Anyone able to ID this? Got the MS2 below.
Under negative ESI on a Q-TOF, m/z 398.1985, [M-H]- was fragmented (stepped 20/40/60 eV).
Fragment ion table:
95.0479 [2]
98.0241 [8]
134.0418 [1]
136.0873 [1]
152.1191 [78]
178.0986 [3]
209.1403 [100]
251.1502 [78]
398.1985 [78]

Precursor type [M-H]-; M(neutral) = 398.1985 + 1.0073 = 399.2058 Da.
63 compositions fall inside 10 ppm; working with C21H26FN5O2 (-3.2 ppm; RDBE 11).
Can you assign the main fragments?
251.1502 C12H19N4O2-, loss of C9H6FN
209.1403 C10H17N4O-, loss of C11H8FNO
152.1191 C8H14N3-, loss of C13H11FN2O2
98.0241 C4H4NO2-, loss of C17H21FN4
Q: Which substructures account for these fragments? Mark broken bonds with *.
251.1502 *C(NC(C)=O)C(=O)Nc1cc(CC(C)(C)C)[nH]n1
209.1403 *NC(*)C(=O)Nc1cc(CC(C)(C)C)[nH]n1
152.1191 *Nc1cc(CC(C)(C)C)[nH]n1
98.0241 *C(=O)C(*)NC(C)=O
Correct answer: c12cc(F)ccc1c(CC(NC(C)=O)C(=O)Nc1cc(CC(C)(C)C)[nH]n1)c[nH]2 with formula C21H26FN5O2
